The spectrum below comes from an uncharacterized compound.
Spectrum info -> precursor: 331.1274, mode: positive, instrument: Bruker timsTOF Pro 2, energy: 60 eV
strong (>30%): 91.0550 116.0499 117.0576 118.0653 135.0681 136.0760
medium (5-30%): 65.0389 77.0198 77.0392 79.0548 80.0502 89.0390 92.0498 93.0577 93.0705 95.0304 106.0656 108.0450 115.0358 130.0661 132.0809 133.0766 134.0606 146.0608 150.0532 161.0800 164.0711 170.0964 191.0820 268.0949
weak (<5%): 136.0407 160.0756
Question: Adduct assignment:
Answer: [M+H]+
Question: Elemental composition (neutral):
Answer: C15H17F3N2O3
Question: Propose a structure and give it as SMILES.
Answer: O=C(c1cc(C2CC2)[nH]c(=O)c1)N1CCC(O)(C(F)(F)F)CC1
